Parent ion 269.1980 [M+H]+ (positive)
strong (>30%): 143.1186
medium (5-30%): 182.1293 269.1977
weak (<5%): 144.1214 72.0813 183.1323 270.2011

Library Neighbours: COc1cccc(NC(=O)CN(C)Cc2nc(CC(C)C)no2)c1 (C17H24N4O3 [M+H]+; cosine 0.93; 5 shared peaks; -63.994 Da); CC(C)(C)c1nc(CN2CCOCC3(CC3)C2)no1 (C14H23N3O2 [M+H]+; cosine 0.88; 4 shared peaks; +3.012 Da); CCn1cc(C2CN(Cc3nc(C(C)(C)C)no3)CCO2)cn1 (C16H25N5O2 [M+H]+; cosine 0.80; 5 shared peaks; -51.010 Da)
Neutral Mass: 268.1899
Candidate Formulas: C10H25FN4O3 (-1.3 ppm), C13H24N4O2 (+3.0 ppm), C8H25ClN8 (+6.2 ppm)
Formula: C13H24N4O2
Fragments: 182.1293 C9H16N3O+, 143.1186 C7H15N2O+, 72.0813 C4H10N+
Name: 2-{[(5-tert-butyl-1,3,4-oxadiazol-2-yl)methyl](methyl)amino}-N-(propan-2-yl)acetamide
Smiles: CC(C)NC(=O)CN(C)Cc1nnc(C(C)(C)C)o1
Instrument: Bruker timsTOF Pro 2
Collision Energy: 20 eV
Ccs: 170.8
